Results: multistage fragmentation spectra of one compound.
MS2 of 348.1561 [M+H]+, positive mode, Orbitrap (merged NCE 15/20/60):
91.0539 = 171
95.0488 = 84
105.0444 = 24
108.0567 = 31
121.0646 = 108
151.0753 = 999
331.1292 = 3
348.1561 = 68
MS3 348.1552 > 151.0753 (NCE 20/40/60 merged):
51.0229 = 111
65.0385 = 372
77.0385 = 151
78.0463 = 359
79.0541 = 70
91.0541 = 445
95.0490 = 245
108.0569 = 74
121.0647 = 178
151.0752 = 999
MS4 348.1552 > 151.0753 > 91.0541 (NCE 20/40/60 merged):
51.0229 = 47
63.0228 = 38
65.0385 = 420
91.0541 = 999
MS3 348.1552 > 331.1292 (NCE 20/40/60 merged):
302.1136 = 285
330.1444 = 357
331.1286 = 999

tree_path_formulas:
C17H22N3O5+ -(C8H11N3O3)-> C9H11O2+ -(C2H4O2)-> C7H7+
C17H22N3O5+ -(H3N)-> C17H19N2O5+
Deduce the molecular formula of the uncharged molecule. C17H21N3O5
Give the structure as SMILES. CCOC(=O)c1cc(C(=O)NCc2cc(OC)cc(OC)c2)nn1C
